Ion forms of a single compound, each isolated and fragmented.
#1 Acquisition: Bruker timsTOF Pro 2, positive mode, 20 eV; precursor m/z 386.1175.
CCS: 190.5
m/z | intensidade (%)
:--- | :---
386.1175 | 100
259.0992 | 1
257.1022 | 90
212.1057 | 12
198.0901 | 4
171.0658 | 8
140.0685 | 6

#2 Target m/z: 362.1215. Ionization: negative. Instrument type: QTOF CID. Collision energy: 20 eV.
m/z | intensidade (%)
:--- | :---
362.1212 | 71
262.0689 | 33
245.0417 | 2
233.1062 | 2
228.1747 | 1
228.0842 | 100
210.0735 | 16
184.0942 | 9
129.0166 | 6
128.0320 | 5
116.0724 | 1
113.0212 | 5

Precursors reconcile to 363.1283 from 386.1175 as [M+Na]+, 363.1288 from 362.1215 as [M-H]-.
1. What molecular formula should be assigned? C19H19F2NO4
2. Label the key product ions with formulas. from the [M-H]- precursor, 262.0689 C14H10F2NO2-, 228.0842 C11H12F2NO2-, 210.0735 C11H10F2NO-, 184.0942 C10H12F2N-, 129.0166 C6H3F2O-
3. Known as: 4-[2-(3,4-difluorophenoxy)-2-phenylacetamido]-3-methylbutanoic acid
4. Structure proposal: C(C(=O)O)C(C)CNC(=O)C(Oc1ccc(F)c(F)c1)c1ccccc1
